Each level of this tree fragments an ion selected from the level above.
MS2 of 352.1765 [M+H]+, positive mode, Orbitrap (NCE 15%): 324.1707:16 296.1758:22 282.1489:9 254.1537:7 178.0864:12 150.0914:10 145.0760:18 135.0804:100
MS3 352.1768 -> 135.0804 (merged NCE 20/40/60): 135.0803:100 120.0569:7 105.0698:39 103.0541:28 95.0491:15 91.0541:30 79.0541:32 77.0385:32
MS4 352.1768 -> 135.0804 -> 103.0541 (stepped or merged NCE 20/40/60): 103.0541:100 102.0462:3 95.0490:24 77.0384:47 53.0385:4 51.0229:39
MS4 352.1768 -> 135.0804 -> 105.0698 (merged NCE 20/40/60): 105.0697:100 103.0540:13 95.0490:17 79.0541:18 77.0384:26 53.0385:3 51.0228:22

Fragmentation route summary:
C19H22N5O2+ -(C10H11N5O)-> C9H11O+ -(CH4O)-> C8H7+
C19H22N5O2+ -(C10H11N5O)-> C9H11O+ -(CH2O)-> C8H9+
Chemical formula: C19H21N5O2
Connectivity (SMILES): COc1ccc(CCNC(=O)C(Cc2ccccc2)n2cnnn2)cc1
